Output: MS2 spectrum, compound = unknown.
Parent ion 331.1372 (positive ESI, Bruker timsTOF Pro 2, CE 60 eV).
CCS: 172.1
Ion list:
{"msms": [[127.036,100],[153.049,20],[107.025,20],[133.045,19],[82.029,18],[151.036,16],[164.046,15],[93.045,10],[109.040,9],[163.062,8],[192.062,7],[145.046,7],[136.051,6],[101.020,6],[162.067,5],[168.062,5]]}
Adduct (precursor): [M+H]+. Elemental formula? C17H16F2N4O. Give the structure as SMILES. Cc1noc2ncnc(N3CCCC(c4cc(F)ccc4F)C3)c12.
